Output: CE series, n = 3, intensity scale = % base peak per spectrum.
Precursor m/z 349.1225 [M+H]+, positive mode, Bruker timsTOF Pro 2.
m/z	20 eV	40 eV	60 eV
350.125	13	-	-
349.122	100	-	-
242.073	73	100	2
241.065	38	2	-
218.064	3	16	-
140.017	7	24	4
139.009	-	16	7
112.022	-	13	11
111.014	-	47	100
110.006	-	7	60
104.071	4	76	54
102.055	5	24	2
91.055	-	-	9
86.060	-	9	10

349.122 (C17H21N2O4S+) dominates at low energy and 111.014 (C5H5NS+) at high energy.
FORMULA: C17H20N2O4S
SMILES: Cc1ccc(OCc2nc(CC(=O)N3CC(O)C(O)C3)cs2)cc1
